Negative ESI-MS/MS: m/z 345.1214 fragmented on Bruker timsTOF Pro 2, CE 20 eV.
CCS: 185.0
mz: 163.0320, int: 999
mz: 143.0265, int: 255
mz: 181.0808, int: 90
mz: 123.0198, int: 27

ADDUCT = [M-H]-
FORMULA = C14H20F2N4O2S
SMILES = O=C(CNC(=O)Nc1ncc(C2CCCCC2)s1)NCC(F)F
